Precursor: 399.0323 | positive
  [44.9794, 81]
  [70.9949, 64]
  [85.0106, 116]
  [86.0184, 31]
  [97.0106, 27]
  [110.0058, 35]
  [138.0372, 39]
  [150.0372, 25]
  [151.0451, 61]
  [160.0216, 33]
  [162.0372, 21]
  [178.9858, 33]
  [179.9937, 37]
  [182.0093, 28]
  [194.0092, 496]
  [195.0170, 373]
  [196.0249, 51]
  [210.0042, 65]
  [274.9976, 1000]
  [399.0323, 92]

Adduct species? [M+H]+. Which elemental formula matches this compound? C16H18N2O2S4. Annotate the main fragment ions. 274.9976 C9H11N2O2S3+, 195.0170 C9H9NS2+, 194.0092 C9H8NS2+. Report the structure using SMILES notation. CCc1csc(-c2ccc(S(=O)(=O)NC(CC)c3cccs3)s2)n1. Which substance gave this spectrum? 5-(4-ETHYL-1,3-THIAZOL-2-YL)-N-[1-(THIOPHEN-2-YL)PROPYL]THIOPHENE-2-SULFONAMIDE. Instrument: Orbitrap ID-X, MSn scans merged into one pseudo-MS2. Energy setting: NCE 20/30/40/60 merged.
